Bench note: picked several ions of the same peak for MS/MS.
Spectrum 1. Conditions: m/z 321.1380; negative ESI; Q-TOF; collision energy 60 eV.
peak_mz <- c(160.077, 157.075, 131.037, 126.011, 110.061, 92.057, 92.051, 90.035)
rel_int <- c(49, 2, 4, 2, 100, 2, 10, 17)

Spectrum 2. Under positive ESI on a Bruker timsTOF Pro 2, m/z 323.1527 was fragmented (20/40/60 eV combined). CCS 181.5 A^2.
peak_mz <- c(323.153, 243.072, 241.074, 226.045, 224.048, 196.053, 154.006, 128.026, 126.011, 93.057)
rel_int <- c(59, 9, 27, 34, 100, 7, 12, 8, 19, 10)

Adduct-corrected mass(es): 322.1453 from 321.1380 as [M-H]-, 322.1454 from 323.1527 as [M+H]+.
Formula: C17H23ClN2O2
Fragments: from the [M-H]- precursor, 160.077 C10H10NO-, 110.061 C6H8NO-, 92.051 C6H6N-, 90.035 C6H4N-
Smiles: CCCC(=O)Nc1ccc(Cl)c(C(=O)NC2CCCCC2)c1
